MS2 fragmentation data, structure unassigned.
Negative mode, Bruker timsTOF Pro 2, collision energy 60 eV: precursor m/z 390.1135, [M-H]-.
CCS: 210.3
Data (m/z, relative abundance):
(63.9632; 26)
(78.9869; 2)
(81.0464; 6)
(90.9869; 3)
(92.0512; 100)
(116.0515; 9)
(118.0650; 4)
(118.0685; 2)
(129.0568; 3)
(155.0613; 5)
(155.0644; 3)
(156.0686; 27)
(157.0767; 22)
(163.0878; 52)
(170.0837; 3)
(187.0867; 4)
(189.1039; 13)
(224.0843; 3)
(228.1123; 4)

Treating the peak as [M-H]- leaves a neutral of 390.1135 + 1.0073 = 391.1208 Da.
Mass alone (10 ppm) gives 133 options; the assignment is C18H21N3O5S, error +1.5 ppm, RDBE 10.
Fragment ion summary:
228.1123 C13H14N3O-, loss of C5H6O4S
187.0867 C11H11N2O-, loss of C7H9NO4S
157.0767 C10H9N2-, loss of C8H11NO5S
155.0613 C10H7N2-, loss of C8H13NO5S
118.0650 C8H8N-, loss of C10H12N2O5S
116.0515 C8H6N-, loss of C10H14N2O5S
92.0512 C6H6N-, loss of C12H14N2O5S
81.0464 C4H5N2-, loss of C14H15NO5S
63.9632 O2S-, loss of C18H20N3O3
Fragment-to-structure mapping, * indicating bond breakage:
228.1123 *c1cnn(-c2ccc(C(=O)N(*)CC)cc2)c1C
157.0767 *c1ccc(-n2ncc(*)c2C)cc1
155.0613 *c1ccc(-n2ncc(*)c2C)cc1
81.0464 *c1cnn(*)c1C
Answer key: 1-{4-[(1,1-dioxo-1lambda6-thiolan-3-yl)(ethyl)carbamoyl]phenyl}-5-methyl-1H-pyrazole-4-carboxylic acid (C18H21N3O5S); SMILES CCN(C(=O)c1ccc(-n2ncc(C(=O)O)c2C)cc1)C1CCS(=O)(=O)C1
